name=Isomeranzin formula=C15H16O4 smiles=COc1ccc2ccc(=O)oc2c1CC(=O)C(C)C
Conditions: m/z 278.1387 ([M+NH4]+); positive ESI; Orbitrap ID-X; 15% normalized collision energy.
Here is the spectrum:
mz,intensity,formula
189.0546,25,C11H9O3+
243.1017,17,C15H15O3+
261.1122,100,C15H17O4+
